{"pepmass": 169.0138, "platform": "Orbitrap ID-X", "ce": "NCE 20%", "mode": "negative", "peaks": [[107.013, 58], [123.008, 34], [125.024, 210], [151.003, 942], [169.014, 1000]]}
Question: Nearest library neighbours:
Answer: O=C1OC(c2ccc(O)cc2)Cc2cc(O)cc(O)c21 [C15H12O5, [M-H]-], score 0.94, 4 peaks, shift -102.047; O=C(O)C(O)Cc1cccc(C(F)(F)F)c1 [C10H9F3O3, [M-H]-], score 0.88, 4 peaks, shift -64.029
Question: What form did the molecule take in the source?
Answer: [M-H]-
Question: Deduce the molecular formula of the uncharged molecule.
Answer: C7H6O5
Question: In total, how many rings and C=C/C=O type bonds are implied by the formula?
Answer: 5
Question: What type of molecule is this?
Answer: Benzoic acids and derivatives
Question: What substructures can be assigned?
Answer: carboxylic acid, phenol, benzene ring
Question: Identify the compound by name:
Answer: 2,3,4-TRIHYDROXYBENZOIC ACID
Question: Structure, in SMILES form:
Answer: O=C(O)c1ccc(O)c(O)c1O
